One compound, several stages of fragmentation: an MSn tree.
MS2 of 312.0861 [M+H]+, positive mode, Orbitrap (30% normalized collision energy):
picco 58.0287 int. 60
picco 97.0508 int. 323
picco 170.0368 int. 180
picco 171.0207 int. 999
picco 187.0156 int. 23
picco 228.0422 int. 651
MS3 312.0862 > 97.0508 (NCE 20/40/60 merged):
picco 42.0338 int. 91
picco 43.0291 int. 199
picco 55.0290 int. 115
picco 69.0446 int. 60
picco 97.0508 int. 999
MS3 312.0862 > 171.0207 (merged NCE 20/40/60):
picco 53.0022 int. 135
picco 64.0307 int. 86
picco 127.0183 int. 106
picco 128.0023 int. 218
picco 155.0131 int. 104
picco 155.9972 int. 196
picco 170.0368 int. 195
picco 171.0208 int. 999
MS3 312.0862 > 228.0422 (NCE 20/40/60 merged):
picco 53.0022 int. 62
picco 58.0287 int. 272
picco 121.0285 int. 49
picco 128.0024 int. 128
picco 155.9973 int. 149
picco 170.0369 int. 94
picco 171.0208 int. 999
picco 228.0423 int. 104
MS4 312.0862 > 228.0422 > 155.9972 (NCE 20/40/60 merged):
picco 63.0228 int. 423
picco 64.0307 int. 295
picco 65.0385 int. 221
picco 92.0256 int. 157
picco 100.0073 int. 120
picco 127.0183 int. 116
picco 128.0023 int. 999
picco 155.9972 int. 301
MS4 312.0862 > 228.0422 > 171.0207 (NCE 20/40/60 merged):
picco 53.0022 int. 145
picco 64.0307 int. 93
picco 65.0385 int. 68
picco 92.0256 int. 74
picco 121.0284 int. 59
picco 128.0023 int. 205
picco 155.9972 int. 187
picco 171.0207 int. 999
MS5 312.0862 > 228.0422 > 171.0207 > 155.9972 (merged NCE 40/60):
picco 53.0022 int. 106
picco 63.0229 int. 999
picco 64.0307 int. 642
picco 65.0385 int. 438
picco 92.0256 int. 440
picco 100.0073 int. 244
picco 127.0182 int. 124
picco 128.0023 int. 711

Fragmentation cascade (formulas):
C12H15ClN5O3+ -(C9H10ClNO3)-> C3H5N4+
C12H15ClN5O3+ -(C4H7N5O)-> C8H8ClO2+
C12H15ClN5O3+ -(C2H4N4)-> C10H11ClNO3+ -(C3H6NO)-> C7H5ClO2+
C12H15ClN5O3+ -(C2H4N4)-> C10H11ClNO3+ -(C2H3NO)-> C8H8ClO2+ -(CH3)-> C7H5ClO2+
formula	C12H14ClN5O3
smiles	COc1cc(CNc2ncn[nH]2)cc(Cl)c1OCC(N)=O
